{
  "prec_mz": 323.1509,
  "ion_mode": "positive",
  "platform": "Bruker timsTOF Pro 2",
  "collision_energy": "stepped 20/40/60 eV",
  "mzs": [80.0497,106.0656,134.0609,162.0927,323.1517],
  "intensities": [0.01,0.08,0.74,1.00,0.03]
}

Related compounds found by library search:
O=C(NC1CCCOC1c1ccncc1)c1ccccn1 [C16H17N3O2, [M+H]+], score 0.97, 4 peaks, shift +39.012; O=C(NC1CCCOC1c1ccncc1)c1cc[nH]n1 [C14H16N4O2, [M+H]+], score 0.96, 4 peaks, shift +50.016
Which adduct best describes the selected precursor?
[M+H]+
Neutral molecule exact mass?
322.1430
Give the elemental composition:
C18H18N4O2
Looking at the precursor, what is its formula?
C18H19N4O2+
Write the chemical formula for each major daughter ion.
162.0927 C10H12NO+, 134.0609 C8H8NO+, 106.0656 C7H8N+
What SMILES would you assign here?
C1CCOC(c2ccncc2)C1NC(=O)c1cccc2[nH]ncc12
Assigned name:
N-[(2R,3S)-2-(pyridin-4-yl)oxan-3-yl]-1H-indazole-4-carboxamide
